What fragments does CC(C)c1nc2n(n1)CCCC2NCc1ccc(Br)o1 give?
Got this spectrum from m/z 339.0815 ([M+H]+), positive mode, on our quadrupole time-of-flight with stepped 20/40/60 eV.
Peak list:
#m/z;Rel. Int.;label
130.949;636;C4H4Br+
158.944;999;C5H4BrO+
164.119;158;C9H14N3+
193.145;48;C10H17N4+
259.156;46;C14H19N4O+
339.082;84;C14H20BrN4O+
Collision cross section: 166.2
